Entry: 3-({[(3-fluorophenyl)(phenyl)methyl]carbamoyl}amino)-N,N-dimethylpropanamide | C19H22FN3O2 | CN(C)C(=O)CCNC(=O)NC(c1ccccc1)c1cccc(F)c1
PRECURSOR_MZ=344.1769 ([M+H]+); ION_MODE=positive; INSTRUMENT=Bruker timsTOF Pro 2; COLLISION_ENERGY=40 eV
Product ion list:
m/z | 185.0767 | 165.0708 | 100.0759 | 183.0610 | 117.1029 | 72.0445 | 143.0822 | 170.0522
RelativeIntensity | 100 | 86 | 41 | 12 | 8 | 8 | 7 | 2
label | C13H10F+ | - | C5H10NO+ | C13H8F+ | C5H13N2O+ | C3H6NO+ | C6H11N2O2+ | -
CCS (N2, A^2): 185.3
